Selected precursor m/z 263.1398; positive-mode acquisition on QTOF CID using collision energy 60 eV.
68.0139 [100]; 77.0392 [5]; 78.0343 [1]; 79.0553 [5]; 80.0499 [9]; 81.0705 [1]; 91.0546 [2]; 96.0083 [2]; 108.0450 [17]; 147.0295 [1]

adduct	[M+H]+
neutral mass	262.1317
formula	C14H18N2O3
precursor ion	C14H19N2O3+
fragments	108.0450 C6H6NO+, 80.0499 C5H6N+, 79.0553 C6H7+, 77.0392 C6H5+, 68.0139 C3H2NO+
rdbe	7
smiles	O=C(c1conc1C1CC1)N1CC(C2CCOC2)C1
